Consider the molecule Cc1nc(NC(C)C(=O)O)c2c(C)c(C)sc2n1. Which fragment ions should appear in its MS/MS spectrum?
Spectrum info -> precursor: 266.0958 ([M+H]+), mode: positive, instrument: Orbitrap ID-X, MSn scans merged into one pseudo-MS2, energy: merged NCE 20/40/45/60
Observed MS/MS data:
MZ = np.array([220.0903,266.0955,193.0794,153.0480,179.0638,177.0482,152.0402,194.0746,152.0528,195.0586,120.0682,118.0651,126.0372,119.0603,119.0729,42.0339,150.0371,137.0293,138.0246,178.0322])
intensity = np.array([999,527,432,200,173,117,60,55,54,51,47,42,40,37,35,33,32,23,23,21])
